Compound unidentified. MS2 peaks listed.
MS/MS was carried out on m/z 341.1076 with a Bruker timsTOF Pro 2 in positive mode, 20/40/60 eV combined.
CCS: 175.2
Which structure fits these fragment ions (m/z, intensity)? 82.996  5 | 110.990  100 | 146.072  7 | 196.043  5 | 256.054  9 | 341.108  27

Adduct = [M+H]+
Formula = C17H16N4O2S
Smiles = O=C(c1ccsc1)N1CCOCC1c1ncnn1-c1ccccc1
